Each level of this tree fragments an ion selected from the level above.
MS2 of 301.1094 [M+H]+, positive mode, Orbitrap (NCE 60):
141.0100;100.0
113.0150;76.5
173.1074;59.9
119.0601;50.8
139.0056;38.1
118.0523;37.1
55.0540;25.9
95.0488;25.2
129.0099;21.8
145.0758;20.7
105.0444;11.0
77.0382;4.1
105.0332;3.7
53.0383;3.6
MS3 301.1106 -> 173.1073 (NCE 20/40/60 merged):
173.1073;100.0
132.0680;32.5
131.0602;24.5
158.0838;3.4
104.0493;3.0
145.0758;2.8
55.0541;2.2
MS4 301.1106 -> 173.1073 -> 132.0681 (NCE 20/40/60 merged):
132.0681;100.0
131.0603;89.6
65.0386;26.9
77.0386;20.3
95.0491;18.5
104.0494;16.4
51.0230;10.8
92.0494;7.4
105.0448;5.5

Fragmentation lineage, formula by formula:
C17H18ClN2O+ -(C6H5ClO)-> C11H13N2+ -(C3H5)-> C8H8N2+
{"formula": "C17H17ClN2O", "smiles": "Clc1ccc(OCCCCn2cnc3ccccc32)cc1"}
